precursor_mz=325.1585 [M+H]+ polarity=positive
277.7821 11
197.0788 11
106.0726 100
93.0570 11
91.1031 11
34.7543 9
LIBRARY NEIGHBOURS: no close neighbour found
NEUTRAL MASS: 324.1508
FORMULA: C16H24N2O3S
FRAGMENTS: 93.0570 C6H7N+
SMILES: Cc1cc(C)c(C)c(S(=O)(=O)NC2CCCCNC2=O)c1C
INSTRUMENT: Bruker timsTOF Pro 2
COLLISION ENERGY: 40 eV
CCS: 261.8
